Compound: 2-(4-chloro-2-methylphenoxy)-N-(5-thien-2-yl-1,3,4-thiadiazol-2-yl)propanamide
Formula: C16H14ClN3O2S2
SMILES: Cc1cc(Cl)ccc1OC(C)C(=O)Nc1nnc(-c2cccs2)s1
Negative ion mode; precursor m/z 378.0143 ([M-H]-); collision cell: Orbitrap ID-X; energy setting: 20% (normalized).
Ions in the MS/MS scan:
abundant (>30%): 378.013 [C16H13ClN3O2S2-]
less abundant (5-30%): 305.992 [C13H9ClN3S2-] 182.968 141.011
low abundance (<5%): 235.995
